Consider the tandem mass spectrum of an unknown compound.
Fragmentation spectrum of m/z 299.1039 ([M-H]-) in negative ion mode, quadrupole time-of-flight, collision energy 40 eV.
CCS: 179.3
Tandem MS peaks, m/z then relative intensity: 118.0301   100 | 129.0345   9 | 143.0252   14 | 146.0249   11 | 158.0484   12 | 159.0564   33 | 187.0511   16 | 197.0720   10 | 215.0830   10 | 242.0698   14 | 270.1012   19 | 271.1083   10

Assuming [M-H]-, subtracting the adduct gives 299.1039 + 1.0073 = 300.1112 Da for the neutral.
Formula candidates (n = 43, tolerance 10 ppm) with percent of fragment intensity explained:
C16H16N2O4 +0.6 ppm, 100%
C9H16N8O2S -1.7 ppm, 96%
C11H17ClN6O2 +3.4 ppm, 89%
C10H17N6O3P +4.0 ppm, 100%
C9H13FN8O3 +5.7 ppm, 93%
Tied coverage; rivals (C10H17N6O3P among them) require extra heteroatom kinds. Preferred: C16H16N2O4, +0.6 ppm, RDBE 10.
So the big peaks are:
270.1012 C15H14N2O3-, loss of CHO
242.0698 C13H10N2O3-, loss of C3H5O
215.0830 C12H11N2O2-, loss of C4H4O2
197.0720 C12H9N2O-, loss of C4H6O3
187.0511 C10H7N2O2-, loss of C6H8O2
159.0564 C9H7N2O-, loss of C7H8O3
158.0484 C9H6N2O-, loss of C7H9O3
146.0249 C8H4NO2-, loss of C8H11NO2
143.0252 C8H3N2O-, loss of C8H12O3
Fragments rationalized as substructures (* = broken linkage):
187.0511 *c1cc(-c2ccc3c(c2)OCO3)n[nH]1
ID: O=C(OCC1CCC1)c1cc(-c2ccc3c(c2)OCO3)n[nH]1  FORMULA: C16H16N2O4
